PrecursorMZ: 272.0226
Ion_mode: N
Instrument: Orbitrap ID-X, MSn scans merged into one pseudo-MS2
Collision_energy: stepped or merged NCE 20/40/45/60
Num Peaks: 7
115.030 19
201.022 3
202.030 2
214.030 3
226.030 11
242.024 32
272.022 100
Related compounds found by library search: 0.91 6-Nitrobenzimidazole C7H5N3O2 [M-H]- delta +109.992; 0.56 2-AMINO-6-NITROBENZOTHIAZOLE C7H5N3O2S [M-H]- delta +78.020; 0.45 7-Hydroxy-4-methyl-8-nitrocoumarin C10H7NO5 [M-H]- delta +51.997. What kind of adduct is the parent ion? [M-H]-. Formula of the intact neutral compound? C13H8ClN3O2. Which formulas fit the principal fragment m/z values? 242.024 C13H7ClN2O-; 226.030 C13H7ClN2-; 115.030 C7H3N2-. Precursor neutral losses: NO (nitric oxide) to 242.024; NO2 (a nitro radical) to 226.030. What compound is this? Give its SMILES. O=[N+]([O-])c1ccc2nc(-c3ccc(Cl)cc3)[nH]c2c1.
